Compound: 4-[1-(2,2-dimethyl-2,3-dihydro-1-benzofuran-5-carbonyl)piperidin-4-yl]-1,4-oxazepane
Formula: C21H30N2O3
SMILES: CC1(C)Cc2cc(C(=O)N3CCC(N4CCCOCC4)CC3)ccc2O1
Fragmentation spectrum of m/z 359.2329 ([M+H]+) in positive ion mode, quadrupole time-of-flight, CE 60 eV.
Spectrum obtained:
175.0762,999 C11H11O2+
133.0292,307 C8H5O2+
91.0548,178 C7H7+
119.0864,63 C9H11+
117.0707,58 C9H9+
147.0813,55 C10H11O+
132.0579,54 C9H8O+
77.0386,40 C6H5+
107.0499,30 C7H7O+
103.0551,28 C8H7+
104.0624,27 C8H8+
105.0342,24 C7H5O+
